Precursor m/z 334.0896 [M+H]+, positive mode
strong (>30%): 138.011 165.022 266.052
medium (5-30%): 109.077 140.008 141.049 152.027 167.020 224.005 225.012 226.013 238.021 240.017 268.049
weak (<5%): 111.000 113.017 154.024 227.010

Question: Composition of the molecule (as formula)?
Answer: C15H16ClN5S
Question: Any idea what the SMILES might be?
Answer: Cn1c(SCCCn2ccnc2)nnc1-c1cccc(Cl)c1
Question: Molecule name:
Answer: 3-(3-chlorophenyl)-5-{[3-(1H-imidazol-1-yl)propyl]sulfanyl}-4-methyl-4H-1,2,4-triazole
Question: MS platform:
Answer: Bruker timsTOF Pro 2
Question: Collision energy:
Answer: 40 eV
Question: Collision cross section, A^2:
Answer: 182.4
